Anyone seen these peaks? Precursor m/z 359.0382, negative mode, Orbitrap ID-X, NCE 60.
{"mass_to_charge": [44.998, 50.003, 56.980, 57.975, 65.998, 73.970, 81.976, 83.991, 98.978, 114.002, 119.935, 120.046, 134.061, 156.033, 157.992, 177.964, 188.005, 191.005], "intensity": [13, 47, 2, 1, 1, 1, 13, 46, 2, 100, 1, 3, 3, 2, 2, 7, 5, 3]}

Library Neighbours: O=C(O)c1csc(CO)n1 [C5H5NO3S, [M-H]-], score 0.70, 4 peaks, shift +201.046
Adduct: [M+HCOO]-
Neutral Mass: 314.0395
Formula: C12H14N2O4S2
Precursor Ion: C13H15N2O6S2-
Smiles: CCN(c1cccc(O)c1)S(=O)(=O)c1csnc1OC
